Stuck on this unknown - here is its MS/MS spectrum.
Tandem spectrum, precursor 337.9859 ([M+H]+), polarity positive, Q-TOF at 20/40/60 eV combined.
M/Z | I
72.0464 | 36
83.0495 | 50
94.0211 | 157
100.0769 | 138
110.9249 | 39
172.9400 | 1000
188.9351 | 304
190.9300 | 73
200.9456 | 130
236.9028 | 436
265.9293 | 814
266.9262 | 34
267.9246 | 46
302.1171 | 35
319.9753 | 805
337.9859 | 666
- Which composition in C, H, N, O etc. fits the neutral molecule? C11H13BrFNO3S
- Which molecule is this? 1-(2-bromo-4-fluorobenzenesulfonyl)piperidin-4-ol
- Output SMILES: O=S(=O)(c1ccc(F)cc1Br)N1CCC(O)CC1
